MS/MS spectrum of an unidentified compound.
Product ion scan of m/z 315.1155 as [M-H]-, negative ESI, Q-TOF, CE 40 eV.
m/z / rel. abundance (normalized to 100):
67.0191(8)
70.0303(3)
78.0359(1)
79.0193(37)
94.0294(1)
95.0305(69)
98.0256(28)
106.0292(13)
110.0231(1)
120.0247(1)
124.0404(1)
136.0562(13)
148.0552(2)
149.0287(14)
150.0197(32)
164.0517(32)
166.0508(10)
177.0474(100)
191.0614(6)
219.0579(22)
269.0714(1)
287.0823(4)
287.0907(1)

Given [M-H]-, one obtains M = 315.1155 + 1.0073 = 316.1228 Da.
Note: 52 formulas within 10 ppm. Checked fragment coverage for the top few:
C17H17FN2O3 +1.4 ppm, 100%
C11H18FN6O2P +4.7 ppm, 100%
C10H14F2N8O2 +6.3 ppm, 100%
Fragment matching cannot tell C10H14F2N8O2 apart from C17H17FN2O3; the correct formula is C17H17FN2O3 (+1.4 ppm, RDBE 10).
Major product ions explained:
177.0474 C9H6FN2O-, loss of C8H10O2
164.0517 C9H7FNO-, loss of C8H9NO2
150.0197 C7H4NO3-, loss of C10H12FN
95.0305 C6H4F-, loss of C11H12N2O3
79.0193 C5H3O-, loss of C12H13FN2O2
Verdict: O=C(CNC(=O)c1ccco1)NC1(c2ccc(F)cc2)CCC1 (formula C17H17FN2O3).
